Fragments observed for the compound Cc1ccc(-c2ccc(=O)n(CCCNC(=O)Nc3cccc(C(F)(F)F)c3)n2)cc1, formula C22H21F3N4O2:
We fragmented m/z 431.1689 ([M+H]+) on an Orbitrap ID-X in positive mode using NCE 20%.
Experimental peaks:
227.118=9;245.089=7;270.123=100
